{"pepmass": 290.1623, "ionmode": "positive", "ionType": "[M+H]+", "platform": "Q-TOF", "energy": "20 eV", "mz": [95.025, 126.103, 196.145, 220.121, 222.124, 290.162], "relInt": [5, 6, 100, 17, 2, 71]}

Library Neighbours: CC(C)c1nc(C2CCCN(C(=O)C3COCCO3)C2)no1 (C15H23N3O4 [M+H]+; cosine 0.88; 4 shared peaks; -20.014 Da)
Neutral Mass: 289.1539
Candidate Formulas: C14H19N5O2 (+4.0 ppm), C9H19F4N5O (+8.5 ppm), C9H17F2N9 (-8.6 ppm); 15 CHNOPSFCl formulas within 10 ppm
Formula: C14H19N5O2
Smiles: CC(C)c1nc(C2CCCN(C(=O)c3cnc[nH]3)C2)no1
